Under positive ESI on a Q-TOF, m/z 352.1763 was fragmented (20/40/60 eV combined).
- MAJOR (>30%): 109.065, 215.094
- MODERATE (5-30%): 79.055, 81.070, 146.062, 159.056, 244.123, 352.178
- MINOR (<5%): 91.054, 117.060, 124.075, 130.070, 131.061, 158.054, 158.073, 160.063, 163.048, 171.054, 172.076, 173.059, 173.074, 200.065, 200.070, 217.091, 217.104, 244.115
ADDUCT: [M+H]+
NEUTRAL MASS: 351.1695
FORMULA: C19H21N5O2
SMILES: Cc1ccc2c(c1)c(=O)n(C)c1nnc(CNC(C)c3ccc(C)o3)n21
NAME: 4,7-dimethyl-1-({[1-(5-methylfuran-2-yl)ethyl]amino}methyl)-4H,5H-[1,2,4]triazolo[4,3-a]quinazolin-5-one
